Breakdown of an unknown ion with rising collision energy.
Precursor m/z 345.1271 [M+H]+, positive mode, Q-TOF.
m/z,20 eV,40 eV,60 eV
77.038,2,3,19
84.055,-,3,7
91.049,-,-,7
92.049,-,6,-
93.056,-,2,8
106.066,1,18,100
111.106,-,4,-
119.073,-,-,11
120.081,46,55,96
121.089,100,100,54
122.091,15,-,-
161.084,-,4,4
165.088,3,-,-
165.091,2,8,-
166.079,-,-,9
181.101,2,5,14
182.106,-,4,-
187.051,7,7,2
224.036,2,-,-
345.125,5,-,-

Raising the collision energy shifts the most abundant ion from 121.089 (C8H11N+) to 106.066 (C7H8N+).
{"fragments": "121.089 C8H11N+, 120.081 C8H10N+, 119.073 C8H9N+, 106.066 C7H8N+, 77.038 C6H5+", "formula": "C18H20N2O3S", "smiles": "Cc1ccc(NS(=O)(=O)c2ccc(NC(=O)C3CC3)cc2)c(C)c1"}
